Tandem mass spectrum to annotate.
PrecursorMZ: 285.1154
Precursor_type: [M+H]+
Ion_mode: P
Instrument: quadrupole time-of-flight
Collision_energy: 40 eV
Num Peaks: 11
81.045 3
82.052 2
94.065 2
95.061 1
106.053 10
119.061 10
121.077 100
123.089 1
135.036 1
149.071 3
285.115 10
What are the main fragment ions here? 119.061 C7H7N2+, 106.053 C6H6N2+, 81.045 C4H5N2+. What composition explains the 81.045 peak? C4H5N2+. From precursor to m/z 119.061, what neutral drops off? C8H7FN2O. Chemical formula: C15H13FN4O. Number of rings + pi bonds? 11. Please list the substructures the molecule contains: amide, nitrile, benzene ring, imidazole, aryl fluoride. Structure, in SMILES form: N#Cc1cc(NC(=O)C2CCn3ccnc3C2)ccc1F.
